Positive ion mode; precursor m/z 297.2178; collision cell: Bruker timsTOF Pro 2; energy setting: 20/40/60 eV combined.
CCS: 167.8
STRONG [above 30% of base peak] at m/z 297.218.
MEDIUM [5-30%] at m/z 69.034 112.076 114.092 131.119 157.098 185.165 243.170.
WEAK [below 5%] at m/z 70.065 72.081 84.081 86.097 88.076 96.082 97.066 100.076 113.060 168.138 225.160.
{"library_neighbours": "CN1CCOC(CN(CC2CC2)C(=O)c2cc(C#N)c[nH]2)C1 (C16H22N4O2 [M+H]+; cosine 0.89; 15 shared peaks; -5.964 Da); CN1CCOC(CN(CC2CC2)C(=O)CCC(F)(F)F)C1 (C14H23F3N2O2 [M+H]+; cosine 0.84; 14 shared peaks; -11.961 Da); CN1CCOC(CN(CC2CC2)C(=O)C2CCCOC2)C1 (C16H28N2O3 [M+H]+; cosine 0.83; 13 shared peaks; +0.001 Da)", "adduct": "[M+H]+", "neutral_mass": "296.2100", "formula": "C16H28N2O3", "diagnostic_ions": "100.076 = methylene-morpholinium", "smiles": "CC1OCCC1C(=O)N(CC1CC1)CC1CN(C)CCO1"}
